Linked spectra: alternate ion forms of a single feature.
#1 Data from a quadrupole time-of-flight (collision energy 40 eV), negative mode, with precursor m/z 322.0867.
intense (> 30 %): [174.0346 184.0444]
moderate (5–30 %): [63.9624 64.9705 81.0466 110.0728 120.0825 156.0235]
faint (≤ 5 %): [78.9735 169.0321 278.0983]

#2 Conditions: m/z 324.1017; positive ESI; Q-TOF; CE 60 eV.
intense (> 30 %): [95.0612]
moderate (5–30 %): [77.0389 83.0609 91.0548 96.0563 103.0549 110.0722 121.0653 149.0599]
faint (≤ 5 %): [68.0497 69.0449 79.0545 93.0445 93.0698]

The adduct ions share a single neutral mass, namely 323.0940 from 322.0867 as [M-H]-; 323.0944 from 324.1017 as [M+H]+.
Chemical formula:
C14H17N3O4S
What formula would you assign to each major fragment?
from the [M-H]- precursor, 184.0444 C8H10NO2S-, 174.0346 C5H8N3O2S-, 156.0235 C5H6N3OS-, 110.0728 C5H8N3-, 64.9705 HO2S-
Molecular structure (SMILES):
Cc1cc(C(=O)O)cc(S(=O)(=O)NCc2cnn(C)c2)c1C
